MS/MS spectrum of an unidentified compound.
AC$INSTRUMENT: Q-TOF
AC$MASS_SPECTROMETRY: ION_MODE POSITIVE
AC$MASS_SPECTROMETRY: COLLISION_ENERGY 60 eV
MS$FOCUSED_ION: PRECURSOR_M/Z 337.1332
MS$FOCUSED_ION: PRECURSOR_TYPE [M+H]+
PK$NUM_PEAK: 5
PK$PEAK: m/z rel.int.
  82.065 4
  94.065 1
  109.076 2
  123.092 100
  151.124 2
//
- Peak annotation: 123.092 C7H11N2+, 82.065 C5H8N+
- Which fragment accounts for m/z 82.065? C5H8N+
- Fragment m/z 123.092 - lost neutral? C8H10N2O3S
- Which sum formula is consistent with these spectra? C15H20N4O3S
- What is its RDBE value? 8
- What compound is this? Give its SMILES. Cc1nn(C)c(C)c1CC(C)C(=O)NCc1nc(C(=O)O)cs1
